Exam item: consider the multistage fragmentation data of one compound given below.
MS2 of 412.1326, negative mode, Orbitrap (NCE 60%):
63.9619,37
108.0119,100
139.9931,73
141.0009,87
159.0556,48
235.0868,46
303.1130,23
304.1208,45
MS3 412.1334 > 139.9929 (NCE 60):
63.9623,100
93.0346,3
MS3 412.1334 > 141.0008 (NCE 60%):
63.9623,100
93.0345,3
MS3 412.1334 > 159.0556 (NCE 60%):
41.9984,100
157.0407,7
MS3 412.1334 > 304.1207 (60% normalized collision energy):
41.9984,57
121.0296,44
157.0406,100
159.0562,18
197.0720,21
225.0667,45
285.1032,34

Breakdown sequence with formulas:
C21H22N3O4S- -(C15H17N3O2)-> C6H5O2S-
C21H22N3O4S- -(C12H15NO3S)-> C9H7N2O-
C21H22N3O4S- -(C2H6NO2S)-> C19H16N2O2-
Adduct	[M-H]-
Formula	C21H23N3O4S
Smiles	CN(C)S(=O)(=O)c1ccc(C(=O)Nc2ccc3c(c2)N(C(=O)C2CC2)CC3)cc1
